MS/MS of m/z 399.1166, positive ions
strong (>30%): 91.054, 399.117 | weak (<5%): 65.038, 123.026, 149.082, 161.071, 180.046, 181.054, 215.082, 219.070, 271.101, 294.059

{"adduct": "[M+H]+", "candidate_formulas": "C17H18N8S2 (-0.7 ppm), C13H20F6N2O3S (-1.4 ppm), C16H14N8O5 (+1.5 ppm), C14H19FN8OS2 (-3.5 ppm); 94 CHNOPSFCl formulas within 5 ppm", "formula": "C17H18N8S2", "groups": "thioether; benzene ring; pyrimidine", "smiles": "Cc1cc(C)n2nc(SCc3nnc(SCc4ccccc4)n3N)nc2n1", "instrument": "Orbitrap ID-X", "collision_energy": "NCE 20/45/60 merged"}
